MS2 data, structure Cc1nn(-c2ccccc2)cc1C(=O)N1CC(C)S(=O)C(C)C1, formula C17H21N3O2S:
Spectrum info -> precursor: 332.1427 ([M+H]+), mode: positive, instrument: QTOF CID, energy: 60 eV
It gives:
strong (>30%): 116.0506 144.0458 185.0718 [C11H9N2O+]
medium (5-30%): 77.0393 [C6H5+] 89.0392 103.0548 104.0502 118.0656 127.0551 128.0631 130.0664 131.0652 133.0768 142.0556 143.0631 156.0688 [C10H8N2+] 157.0773 [C10H9N2+] 158.0610 158.0846 [C10H10N2+] 159.0920 [C10H11N2+]
Collision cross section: 180.5
